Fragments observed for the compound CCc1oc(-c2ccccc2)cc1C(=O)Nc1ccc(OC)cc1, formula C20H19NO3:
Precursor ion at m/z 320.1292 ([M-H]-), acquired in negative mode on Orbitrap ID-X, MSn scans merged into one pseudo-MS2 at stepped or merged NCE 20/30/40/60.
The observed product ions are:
41.998 ... 3
78.035 ... 3
93.034 ... 3
106.030 ... 4
107.038 ... 88
118.030 ... 6
122.060 ... 3
134.024 ... 11
141.035 ... 2
156.058 ... 3
157.066 ... 16
169.066 ... 4
171.081 ... 24
212.071 ... 2
261.091 ... 3
262.099 ... 5
290.082 ... 4
304.098 ... 3
305.105 ... 100
320.129 ... 59
